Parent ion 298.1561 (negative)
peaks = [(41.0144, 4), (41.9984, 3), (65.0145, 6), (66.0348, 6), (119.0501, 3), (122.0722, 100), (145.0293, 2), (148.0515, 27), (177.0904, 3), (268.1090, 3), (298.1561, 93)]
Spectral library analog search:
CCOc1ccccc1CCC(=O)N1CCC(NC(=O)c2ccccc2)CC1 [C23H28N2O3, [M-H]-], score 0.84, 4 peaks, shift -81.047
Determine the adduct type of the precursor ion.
[M-H]-
Neutral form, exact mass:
299.1634
Elemental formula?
C17H21N3O2
Going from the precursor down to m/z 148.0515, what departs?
C10H14O
Identify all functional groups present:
amide, methoxy, benzene ring, pyrazole
Structure, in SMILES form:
COc1ccc(CC(C)C(=O)Nc2cc(C3CC3)[nH]n2)cc1
MS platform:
Orbitrap ID-X, MSn scans merged into one pseudo-MS2
Collision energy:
stepped or merged NCE 20/40/45/60
